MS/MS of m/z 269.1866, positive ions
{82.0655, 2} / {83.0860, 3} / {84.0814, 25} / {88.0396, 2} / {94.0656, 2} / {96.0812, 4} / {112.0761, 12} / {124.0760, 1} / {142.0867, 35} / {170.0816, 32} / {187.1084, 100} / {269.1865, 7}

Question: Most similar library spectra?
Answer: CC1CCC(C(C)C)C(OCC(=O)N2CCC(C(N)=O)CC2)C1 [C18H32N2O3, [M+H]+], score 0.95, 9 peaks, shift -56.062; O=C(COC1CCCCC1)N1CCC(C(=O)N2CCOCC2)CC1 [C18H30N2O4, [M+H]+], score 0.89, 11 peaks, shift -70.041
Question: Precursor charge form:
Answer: [M+H]+
Question: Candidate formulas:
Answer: C14H24N2O3 (+2.4 ppm), C12H26F2N2S (+3.2 ppm), C8H25N6O2P (+6.2 ppm), C12H21FN6 (-6.9 ppm), C14H24F4 (-7.8 ppm); 10 CHNOPSFCl formulas within 10 ppm
Question: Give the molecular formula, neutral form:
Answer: C14H24N2O3
Question: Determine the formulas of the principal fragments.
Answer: 187.1084 C8H15N2O3+, 170.0816 C8H12NO3+, 142.0867 C7H12NO2+, 112.0761 C6H10NO+, 96.0812 C6H10N+, 84.0814 C5H10N+, 83.0860 C6H11+
Question: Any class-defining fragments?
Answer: 84.0814 = tetrahydropyridinium (piperidine type)
Question: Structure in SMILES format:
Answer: NC(=O)C1CCN(C(=O)COC2CCCCC2)CC1
Question: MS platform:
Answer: Bruker timsTOF Pro 2
Question: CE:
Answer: stepped 20/40/60 eV
Question: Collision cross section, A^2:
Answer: 166.6
